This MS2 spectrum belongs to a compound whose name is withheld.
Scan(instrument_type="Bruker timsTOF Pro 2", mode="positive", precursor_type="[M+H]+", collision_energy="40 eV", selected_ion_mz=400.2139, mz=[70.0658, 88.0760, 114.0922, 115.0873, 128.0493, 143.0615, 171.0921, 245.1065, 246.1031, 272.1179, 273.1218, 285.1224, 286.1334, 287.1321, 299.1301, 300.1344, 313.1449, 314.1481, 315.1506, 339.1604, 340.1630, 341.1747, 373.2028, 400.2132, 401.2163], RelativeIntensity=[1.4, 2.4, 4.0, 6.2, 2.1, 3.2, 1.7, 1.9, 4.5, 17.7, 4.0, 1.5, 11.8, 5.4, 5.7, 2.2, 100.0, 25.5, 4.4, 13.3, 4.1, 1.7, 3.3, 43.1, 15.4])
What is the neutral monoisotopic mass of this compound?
399.2059
Give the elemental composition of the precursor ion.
C24H26N5O+
Can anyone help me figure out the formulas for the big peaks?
339.1604 C22H19N4+; 313.1449 C20H17N4+; 299.1301 C19H15N4+; 272.1179 C18H14N3+; 115.0873 C5H11N2O+
Give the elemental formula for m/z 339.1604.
C22H19N4+
Neutral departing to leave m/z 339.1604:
C2H7NO
From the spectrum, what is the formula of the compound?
C24H25N5O
What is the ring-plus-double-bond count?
15
Groups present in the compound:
alcohol, tertiary amine, aniline nitrogen, benzene ring, piperazine, pyrazole, pyrimidine
What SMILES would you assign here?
OCCN1CCN(c2cc(-c3ccccc3)nc3c(-c4ccccc4)cnn23)CC1
